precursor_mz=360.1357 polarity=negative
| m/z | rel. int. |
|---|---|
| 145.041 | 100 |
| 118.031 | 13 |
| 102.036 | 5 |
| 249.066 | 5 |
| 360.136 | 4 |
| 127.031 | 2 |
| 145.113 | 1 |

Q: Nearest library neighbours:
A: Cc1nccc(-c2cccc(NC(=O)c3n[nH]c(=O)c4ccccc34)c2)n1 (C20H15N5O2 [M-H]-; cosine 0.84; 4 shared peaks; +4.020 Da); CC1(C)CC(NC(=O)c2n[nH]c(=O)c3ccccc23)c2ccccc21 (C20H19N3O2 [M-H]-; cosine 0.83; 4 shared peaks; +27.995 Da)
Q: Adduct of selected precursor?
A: [M-H]-
Q: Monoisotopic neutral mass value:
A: 361.1426
Q: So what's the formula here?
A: C21H19N3O3
Q: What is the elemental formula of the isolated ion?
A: C21H18N3O3-
Q: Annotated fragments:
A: 145.041 C8H5N2O-, 118.031 C7H4NO-, 102.036 C7H4N-
Q: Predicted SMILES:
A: O=C(NC1CC2(CCC2)Oc2ccccc21)c1n[nH]c(=O)c2ccccc12
Q: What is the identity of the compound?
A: N-{3,4-dihydrospiro[1-benzopyran-2,1'-cyclobutan]-4-yl}-4-oxo-3,4-dihydrophthalazine-1-carboxamide
Q: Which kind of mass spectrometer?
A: Bruker timsTOF Pro 2
Q: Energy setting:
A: 40 eV
Q: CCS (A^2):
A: 195.8
